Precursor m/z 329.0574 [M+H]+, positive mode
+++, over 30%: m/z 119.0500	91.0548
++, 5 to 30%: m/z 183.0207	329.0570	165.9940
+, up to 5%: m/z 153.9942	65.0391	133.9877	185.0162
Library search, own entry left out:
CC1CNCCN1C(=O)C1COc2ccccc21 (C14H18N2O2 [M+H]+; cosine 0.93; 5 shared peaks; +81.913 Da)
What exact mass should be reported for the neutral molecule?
328.0493
Possible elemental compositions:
C17H13FN2S2 (-0.9 ppm), C14H11F3N2O2S (+2.4 ppm), C12H19F2O2PS2 (-9.4 ppm); 107 CHNOPSFCl formulas within 10 ppm
Molecular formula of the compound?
C14H11F3N2O2S
Formula, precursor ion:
C14H12F3N2O2S+
Which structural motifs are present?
amide, benzene ring, thiazole, trifluoromethyl
Canonical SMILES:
O=C(NCc1nc(C(F)(F)F)cs1)C1COc2ccccc21
MS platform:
Bruker timsTOF Pro 2
CE:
stepped 20/40/60 eV
CCS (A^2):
168.1
